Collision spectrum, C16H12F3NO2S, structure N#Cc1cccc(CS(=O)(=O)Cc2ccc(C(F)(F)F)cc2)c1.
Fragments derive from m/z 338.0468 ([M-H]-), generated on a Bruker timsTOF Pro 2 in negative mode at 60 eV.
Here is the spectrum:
mass/charge: 102.0349, 115.0419, 138.0284, 145.0271, 158.0353, 212.0507, 213.0538, 214.0664
Relative intensity: 65, 24, 46, 50, 100, 29, 21, 72
annotation: C7H4N-, -, C8H4F2-, C7H4F3-, C8H5F3-, -, -, -
CCS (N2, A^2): 169.8
